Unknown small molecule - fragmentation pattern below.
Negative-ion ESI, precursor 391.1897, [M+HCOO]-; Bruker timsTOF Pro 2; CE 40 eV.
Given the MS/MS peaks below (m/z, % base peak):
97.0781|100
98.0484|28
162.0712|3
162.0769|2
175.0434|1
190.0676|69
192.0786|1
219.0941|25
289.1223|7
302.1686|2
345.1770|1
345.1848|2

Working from [M+HCOO]-: M = 391.1897 - 44.9982 = 346.1915 Da.
38 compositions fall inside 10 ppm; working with C17H23FN6O (-0.7 ppm; RDBE 9).
Annotated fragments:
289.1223 C13H14FN6O-, loss of C5H10O2
219.0941 C12H12FN2O-, loss of C6H12N4O2
190.0676 C11H9FNO-, loss of C7H15N5O2
98.0484 C2H4N5-, loss of C16H20FNO3
97.0781 C5H9N2-, loss of C13H15FN4O3
It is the C17H23FN6O compound drawn as CCCCn1nnnc1CNC(=O)NCC1(c2cccc(F)c2)CC1.
